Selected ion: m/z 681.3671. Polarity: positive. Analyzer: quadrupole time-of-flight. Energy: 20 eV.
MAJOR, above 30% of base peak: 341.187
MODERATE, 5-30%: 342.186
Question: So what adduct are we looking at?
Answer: [2M+H]+
Question: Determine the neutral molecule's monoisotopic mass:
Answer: 340.1812
Question: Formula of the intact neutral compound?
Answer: C18H21FN6
Question: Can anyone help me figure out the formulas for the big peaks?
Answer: 341.187 C18H22FN6+
